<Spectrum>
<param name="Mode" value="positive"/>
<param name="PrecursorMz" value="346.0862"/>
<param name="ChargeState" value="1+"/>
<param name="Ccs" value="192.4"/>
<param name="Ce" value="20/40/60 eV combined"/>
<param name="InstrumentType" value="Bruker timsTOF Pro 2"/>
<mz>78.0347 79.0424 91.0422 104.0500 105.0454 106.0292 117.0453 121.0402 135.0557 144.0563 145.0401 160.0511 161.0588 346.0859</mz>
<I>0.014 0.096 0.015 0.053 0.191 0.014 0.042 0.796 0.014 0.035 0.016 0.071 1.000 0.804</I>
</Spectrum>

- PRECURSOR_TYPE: [M+H]+
- Candidate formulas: C12H18ClF2NO6 (-0.4 ppm), C16H15N3O4S (+1.7 ppm), C19H12ClN5 (+2.3 ppm), C12H22F2NO2PS2 (-2.4 ppm); 89 CHNOPSFCl formulas within 10 ppm
- Proposed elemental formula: C16H15N3O4S
- Report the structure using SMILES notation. CCOc1cccc(S(=O)(=O)Nc2cc(-c3cccnc3)on2)c1
- Record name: 3-ethoxy-N-[5-(pyridin-3-yl)-1,2-oxazol-3-yl]benzene-1-sulfonamide
